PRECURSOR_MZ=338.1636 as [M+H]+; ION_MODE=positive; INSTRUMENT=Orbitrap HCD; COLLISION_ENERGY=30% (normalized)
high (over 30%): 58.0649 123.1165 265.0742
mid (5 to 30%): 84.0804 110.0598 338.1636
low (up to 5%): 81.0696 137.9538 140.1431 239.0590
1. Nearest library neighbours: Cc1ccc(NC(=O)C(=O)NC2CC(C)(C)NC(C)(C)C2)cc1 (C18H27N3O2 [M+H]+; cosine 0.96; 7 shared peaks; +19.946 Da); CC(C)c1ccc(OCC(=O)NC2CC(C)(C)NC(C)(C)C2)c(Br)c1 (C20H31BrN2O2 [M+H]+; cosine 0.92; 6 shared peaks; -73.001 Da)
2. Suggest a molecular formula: C17H24ClN3O2
3. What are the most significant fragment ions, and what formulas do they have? 265.0742 C13H14ClN2O2+, 123.1165 C9H15+, 58.0649 C3H8N+
4. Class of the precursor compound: Carboxylic acids and derivatives / Amino acids, peptides, and analogues
5. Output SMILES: CC1(C)CC(NC(=O)C(=O)Nc2ccc(Cl)cc2)CC(C)(C)N1
